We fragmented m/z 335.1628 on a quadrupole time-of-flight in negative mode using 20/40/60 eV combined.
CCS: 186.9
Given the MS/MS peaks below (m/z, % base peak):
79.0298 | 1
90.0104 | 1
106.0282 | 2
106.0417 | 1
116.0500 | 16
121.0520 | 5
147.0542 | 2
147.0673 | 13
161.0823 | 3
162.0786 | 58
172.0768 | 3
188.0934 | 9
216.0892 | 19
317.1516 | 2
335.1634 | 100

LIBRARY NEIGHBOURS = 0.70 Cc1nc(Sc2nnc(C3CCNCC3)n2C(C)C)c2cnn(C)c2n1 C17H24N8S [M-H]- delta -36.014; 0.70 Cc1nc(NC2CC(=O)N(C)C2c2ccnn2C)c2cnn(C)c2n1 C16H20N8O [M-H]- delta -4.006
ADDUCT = [M-H]-
FORMULA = C18H20N6O
FRAGMENTS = 216.0892 C10H10N5O-, 162.0786 C7H8N5-, 116.0500 C8H6N-
SMILES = Cc1nc(NC(C)C(=O)N2Cc3ccccc3C2)c2cnn(C)c2n1
